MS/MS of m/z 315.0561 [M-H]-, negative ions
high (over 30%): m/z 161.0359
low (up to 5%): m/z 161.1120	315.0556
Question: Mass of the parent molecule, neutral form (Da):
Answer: 316.0630
Question: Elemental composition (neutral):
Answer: C14H12N4O3S
Question: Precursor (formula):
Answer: C14H11N4O3S-
Question: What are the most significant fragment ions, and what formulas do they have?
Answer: 161.0359 C8H5N2O2-
Question: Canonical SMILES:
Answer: CC(=O)Nc1nc(Cn2c(-c3ccccc3)noc2=O)cs1
Question: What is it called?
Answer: N-{4-[(5-oxo-3-phenyl-4,5-dihydro-1,2,4-oxadiazol-4-yl)methyl]-1,3-thiazol-2-yl}acetamide
Question: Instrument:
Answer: Bruker timsTOF Pro 2
Question: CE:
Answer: 20/40/60 eV combined
Question: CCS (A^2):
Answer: 168.8
